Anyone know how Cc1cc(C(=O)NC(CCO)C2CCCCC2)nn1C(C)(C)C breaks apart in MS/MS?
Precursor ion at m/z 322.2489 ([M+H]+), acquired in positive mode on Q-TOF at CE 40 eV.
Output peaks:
{81.0705, 0.13}; {95.0861, 0.04}; {109.0400, 1.00}; {123.1173, 0.04};
{126.0669, 0.21}; {248.1769, 0.02}
